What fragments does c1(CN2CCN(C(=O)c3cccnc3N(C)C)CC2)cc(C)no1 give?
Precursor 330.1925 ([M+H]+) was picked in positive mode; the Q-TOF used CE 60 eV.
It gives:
DOMINANT (30-100%)	78.034,80.050,94.065,121.076,149.071
INTERMEDIATE (5-30%)	92.050,93.045,95.062,104.050,106.053,121.041,122.060
Collision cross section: 172.7
